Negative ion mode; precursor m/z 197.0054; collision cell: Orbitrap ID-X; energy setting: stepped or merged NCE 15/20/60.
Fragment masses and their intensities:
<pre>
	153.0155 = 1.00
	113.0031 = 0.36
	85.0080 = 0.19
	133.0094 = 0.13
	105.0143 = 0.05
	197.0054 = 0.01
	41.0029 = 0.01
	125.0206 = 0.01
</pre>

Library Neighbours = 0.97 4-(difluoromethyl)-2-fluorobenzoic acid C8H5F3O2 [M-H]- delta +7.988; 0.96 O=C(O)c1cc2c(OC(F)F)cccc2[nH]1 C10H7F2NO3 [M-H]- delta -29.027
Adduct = [M-H]-
Formula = C9H4F2O3
Fragments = 153.0155 C8H3F2O-, 133.0094 C8H2FO-, 113.0031 C8HO-
Groups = carboxylic acid, benzene ring, furan, aryl fluoride
Smiles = O=C(O)c1coc2cc(F)cc(F)c12
